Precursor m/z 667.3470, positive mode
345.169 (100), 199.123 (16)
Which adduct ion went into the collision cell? [2M+Na]+
Molecular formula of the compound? C19H22N4O
Major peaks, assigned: 345.169 C19H22N4NaO+, 199.123 C13H15N2+
Structural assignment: N#Cc1ccccc1CN1CCCCC1c1nnc(C2CCC2)o1
Instrument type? Bruker timsTOF Pro 2
Energy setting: stepped 20/40/60 eV
CCS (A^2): 263.7
